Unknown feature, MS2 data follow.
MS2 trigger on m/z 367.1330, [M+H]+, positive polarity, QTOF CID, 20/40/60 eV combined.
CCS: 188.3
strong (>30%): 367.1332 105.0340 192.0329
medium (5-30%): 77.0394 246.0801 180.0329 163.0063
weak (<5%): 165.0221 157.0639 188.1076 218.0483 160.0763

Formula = C20H19ClN4O
Smiles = O=C(NC1CCN(c2ncnc3cc(Cl)ccc23)CC1)c1ccccc1
